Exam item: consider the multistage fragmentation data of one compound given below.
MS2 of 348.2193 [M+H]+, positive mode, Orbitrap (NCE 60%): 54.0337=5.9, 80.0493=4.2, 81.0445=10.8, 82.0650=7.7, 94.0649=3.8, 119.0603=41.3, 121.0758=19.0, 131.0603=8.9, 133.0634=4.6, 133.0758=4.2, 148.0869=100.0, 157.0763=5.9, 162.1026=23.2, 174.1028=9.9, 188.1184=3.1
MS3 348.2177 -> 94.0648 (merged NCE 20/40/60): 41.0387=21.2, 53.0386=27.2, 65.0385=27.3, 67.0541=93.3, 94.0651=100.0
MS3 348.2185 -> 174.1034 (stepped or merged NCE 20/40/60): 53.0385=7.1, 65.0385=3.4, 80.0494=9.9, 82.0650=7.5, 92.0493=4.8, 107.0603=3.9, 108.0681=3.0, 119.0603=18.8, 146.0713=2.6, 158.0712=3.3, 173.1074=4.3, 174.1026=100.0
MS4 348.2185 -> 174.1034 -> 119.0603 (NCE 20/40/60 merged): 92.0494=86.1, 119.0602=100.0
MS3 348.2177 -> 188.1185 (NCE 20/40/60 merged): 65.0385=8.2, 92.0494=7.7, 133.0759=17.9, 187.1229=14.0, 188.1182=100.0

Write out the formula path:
C21H26N5+ -(C11H14N2)-> C10H12N3+ -(C3H5N)-> C7H7N2+
{"formula": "C21H25N5", "smiles": "n1c(C(C)(C)C)n(C2CN(c3ccnc(C4CC4)n3)C2)c2ccccc12"}
